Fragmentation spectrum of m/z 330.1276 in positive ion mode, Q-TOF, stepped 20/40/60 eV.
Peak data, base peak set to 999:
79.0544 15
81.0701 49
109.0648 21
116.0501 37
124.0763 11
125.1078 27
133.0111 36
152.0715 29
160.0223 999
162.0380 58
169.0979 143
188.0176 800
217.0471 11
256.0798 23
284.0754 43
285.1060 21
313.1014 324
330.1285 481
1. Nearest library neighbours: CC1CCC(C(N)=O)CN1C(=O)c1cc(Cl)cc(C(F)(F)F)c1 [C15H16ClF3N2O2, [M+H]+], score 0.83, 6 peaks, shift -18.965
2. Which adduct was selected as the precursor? [M+H]+
3. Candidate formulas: C17H19N3O2S (+1.6 ppm), C12H19F4N3OS (+5.6 ppm), C9H17F6N3O3 (+8.9 ppm), C15H18F3N3S (+9.0 ppm); 52 CHNOPSFCl formulas within 10 ppm
4. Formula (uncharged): C17H19N3O2S
5. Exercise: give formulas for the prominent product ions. 313.1014 C17H17N2O2S+, 284.0754 C16H14NO2S+, 188.0176 C10H6NOS+, 169.0979 C8H13N2O2+, 162.0380 C9H8NS+, 160.0223 C9H6NS+, 81.0701 C6H9+
6. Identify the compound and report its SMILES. CC1CCC(C(N)=O)CN1C(=O)c1cnc(-c2ccccc2)s1
